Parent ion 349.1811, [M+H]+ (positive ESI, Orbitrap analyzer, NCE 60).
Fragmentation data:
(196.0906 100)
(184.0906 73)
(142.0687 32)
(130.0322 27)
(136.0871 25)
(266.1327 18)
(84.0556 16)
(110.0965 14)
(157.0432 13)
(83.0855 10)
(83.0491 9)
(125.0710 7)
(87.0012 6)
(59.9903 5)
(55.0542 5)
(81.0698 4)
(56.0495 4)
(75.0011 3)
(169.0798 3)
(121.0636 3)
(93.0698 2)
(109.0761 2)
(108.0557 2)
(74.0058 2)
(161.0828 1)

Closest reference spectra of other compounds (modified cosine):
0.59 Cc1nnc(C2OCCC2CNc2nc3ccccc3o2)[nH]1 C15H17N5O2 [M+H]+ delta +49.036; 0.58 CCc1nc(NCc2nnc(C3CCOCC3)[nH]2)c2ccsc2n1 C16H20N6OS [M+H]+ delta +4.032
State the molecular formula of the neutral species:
C16H24N6OS
Connectivity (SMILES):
Cn1ncnc1C1(O)CCN(c2nc(C3CCCCC3)ns2)CC1
